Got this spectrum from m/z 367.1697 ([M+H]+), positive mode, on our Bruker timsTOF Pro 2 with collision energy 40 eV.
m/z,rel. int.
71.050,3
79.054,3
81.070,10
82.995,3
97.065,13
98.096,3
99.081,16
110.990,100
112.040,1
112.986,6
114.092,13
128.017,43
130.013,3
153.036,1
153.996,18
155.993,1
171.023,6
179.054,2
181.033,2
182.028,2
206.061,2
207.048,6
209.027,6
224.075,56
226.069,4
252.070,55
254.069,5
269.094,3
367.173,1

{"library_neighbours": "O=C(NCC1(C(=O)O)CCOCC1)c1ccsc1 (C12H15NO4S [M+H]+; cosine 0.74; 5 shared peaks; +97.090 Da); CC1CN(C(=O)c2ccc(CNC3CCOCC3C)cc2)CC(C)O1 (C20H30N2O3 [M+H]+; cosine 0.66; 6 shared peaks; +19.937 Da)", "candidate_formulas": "C15H27FN2O5S (-0.1 ppm), C18H26N2O4S (+3.0 ppm), C18H26F4OS (-4.4 ppm), C24H21F3 (+7.9 ppm), C14H19F5N6 (+9.0 ppm); 74 CHNOPSFCl formulas within 10 ppm", "formula": "C18H26N2O4S", "smiles": "O=C(NC(C)C1CCCO1)c1ccc(C(=O)NC(C)C2CCCO2)s1"}
